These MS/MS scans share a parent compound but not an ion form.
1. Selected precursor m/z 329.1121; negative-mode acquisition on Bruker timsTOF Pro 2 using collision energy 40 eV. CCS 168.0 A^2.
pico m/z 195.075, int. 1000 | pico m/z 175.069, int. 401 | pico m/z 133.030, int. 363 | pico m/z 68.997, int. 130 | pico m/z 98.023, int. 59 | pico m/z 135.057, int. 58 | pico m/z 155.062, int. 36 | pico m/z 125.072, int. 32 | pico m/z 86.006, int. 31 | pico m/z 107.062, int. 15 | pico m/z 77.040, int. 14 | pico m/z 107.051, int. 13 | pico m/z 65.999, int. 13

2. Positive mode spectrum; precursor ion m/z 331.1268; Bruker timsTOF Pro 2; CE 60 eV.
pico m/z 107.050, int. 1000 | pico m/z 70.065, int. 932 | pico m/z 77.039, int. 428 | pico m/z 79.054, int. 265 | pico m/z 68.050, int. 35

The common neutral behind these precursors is 330.1194 from 329.1121 as [M-H]-; 330.1195 from 331.1268 as [M+H]+.
So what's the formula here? C15H17F3N2O3. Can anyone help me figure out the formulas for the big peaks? from the [M-H]- precursor, 195.075 C7H10F3N2O-, 175.069 C7H9F2N2O-, 135.057 C7H7N2O-, 98.023 C2H3F3N-, 68.997 CF3-. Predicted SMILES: O=C(Cc1ccccc1O)N1CCCC1C(=O)NCC(F)(F)F.
